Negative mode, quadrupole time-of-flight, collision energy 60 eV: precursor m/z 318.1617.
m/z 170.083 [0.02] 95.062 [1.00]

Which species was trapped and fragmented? [M-H]-
Q: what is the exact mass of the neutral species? 319.1685
Suggest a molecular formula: C20H21N3O
What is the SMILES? Cc1cccc(NC(=O)c2ccc(Cn3nc(C)cc3C)cc2)c1
Any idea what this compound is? 4-[(3,5-dimethyl-1H-pyrazol-1-yl)methyl]-N-(3-methylphenyl)benzamide
